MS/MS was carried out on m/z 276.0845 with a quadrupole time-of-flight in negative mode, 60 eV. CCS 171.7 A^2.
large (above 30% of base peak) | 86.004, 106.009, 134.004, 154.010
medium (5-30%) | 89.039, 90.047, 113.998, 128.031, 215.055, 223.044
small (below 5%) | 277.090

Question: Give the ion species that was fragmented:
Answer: [M-H]-
Question: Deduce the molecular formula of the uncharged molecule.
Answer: C15H13F2NO2
Question: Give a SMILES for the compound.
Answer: COCc1cccc(C(=O)Nc2ccc(F)c(F)c2)c1
